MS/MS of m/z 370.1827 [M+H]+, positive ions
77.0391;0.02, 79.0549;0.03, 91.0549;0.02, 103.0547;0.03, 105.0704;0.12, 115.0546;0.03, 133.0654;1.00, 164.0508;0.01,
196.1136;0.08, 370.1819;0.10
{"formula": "C22H24FNO3", "fragments": "196.1136 C11H15FNO+, 133.0654 C9H9O+, 115.0546 C9H7+, 105.0704 C8H9+", "name": "2-(3,4-dihydro-1H-2-benzopyran-1-yl)-N-(3-fluorophenyl)-N-(oxan-4-yl)acetamide", "smiles": "O=C(CC1OCCc2ccccc21)N(c1cccc(F)c1)C1CCOCC1", "instrument": "Bruker timsTOF Pro 2", "collision_energy": "20/40/60 eV combined", "ccs": "184.3"}
